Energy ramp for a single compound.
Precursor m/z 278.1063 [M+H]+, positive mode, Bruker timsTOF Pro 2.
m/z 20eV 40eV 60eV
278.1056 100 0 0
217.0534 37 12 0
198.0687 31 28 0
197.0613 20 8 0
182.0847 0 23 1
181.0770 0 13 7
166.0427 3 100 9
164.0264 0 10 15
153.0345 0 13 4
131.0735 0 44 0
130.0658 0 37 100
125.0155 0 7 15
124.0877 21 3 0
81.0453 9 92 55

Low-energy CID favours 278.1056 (C14H17ClN3O+), whereas high-energy CID favours 130.0658 (C9H8N+).
FRAGMENTS: 217.0534 C12H10ClN2+; 198.0687 C10H13ClNO+; 197.0613 C10H12ClNO+; 182.0847 C12H10N2+; 166.0427 C9H9ClN+; 164.0264 C9H7ClN+; 131.0735 C9H9N+; 130.0658 C9H8N+
FORMULA: C14H16ClN3O
SMILES: n1ccc(CN2CCOC(c3ccc(Cl)cc3)C2)[nH]1
